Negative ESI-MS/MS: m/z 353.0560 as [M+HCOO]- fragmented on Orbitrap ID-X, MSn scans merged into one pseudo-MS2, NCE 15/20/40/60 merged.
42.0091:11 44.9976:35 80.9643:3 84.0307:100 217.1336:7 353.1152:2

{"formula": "C12H10ClFN6O", "smiles": "Nc1nnnn1NCc1ccc(-c2ccc(F)c(Cl)c2)o1"}
